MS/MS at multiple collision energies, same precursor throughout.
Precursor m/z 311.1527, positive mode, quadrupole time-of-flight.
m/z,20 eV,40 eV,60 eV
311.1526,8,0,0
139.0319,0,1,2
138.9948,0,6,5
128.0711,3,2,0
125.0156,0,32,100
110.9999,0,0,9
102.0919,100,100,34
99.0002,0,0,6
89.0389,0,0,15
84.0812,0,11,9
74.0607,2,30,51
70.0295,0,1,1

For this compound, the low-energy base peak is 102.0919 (C5H12NO+) and the high-energy base peak is 125.0156 (C7H6Cl+).
1. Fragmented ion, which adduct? [M+H]+
2. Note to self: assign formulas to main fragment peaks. 125.0156 C7H6Cl+; 102.0919 C5H12NO+; 84.0812 C5H10N+; 74.0607 C3H8NO+
3. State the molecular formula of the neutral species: C16H23ClN2O2
4. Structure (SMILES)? CC(C)(CNC(=O)N1CCCOCC1)c1ccccc1Cl
